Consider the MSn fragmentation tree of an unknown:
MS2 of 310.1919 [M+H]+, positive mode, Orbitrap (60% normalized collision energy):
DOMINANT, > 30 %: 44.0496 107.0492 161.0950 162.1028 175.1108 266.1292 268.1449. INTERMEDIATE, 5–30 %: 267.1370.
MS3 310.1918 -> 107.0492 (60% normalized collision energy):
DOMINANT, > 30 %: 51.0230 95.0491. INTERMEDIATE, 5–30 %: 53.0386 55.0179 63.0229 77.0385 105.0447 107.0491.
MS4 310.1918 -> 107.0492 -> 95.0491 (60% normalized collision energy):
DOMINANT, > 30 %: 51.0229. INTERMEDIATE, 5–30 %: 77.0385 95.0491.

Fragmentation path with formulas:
C19H24N3O+ -(C12H17N3)-> C7H7O+ -(C)-> C6H7O+
formula: C19H23N3O
class: Diphenylmethanes
smiles: CC(C)Oc1ccc(Cc2ccc(NC3=NCCN3)cc2)cc1
